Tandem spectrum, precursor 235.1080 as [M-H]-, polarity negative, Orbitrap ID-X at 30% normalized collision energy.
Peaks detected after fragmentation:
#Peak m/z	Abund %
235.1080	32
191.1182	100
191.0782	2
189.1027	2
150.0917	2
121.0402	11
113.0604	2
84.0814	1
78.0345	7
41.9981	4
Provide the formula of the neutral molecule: C12H16N2O3. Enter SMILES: CC(C)C(C)(NC(=O)c1cccnc1)C(=O)O.
